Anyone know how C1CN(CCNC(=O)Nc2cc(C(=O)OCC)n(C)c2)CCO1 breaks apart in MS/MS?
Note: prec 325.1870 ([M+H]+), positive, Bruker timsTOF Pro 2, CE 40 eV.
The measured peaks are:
s (30-100%): 238.119 [C11H16N3O3+]; 210.088 [C9H12N3O3+]; 192.077 [C9H10N3O2+]; 166.098 [C8H12N3O+]; 157.098 [C7H13N2O2+]; 149.035 [C7H5N2O2+]; 123.056 [C6H7N2O+]; 114.092 [C6H12NO+]. m (5-30%): 195.077 [C9H11N2O3+]; 167.082 [C8H11N2O2+]; 139.051 [C6H7N2O2+]; 122.047 [C6H6N2O+]; 95.060 [C5H7N2+].
